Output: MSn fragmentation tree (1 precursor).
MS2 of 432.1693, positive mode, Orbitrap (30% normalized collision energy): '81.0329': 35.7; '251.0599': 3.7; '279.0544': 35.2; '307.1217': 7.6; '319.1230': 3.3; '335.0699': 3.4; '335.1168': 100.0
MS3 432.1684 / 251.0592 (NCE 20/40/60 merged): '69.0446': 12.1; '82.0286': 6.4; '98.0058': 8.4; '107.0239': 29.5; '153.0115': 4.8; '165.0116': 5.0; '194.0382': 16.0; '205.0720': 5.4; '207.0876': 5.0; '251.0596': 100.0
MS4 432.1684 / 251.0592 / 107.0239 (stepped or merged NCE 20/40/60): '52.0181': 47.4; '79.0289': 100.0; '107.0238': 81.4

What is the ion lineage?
C20H26N5O4S+, minus C10H15NO2 gives C10H11N4O2S+
adduct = [M+H]+
formula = C20H25N5O4S
smiles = Cn1c(=O)c2c(SCC(=O)NCc3ccco3)nc(CC(C)(C)C)nc2n(C)c1=O
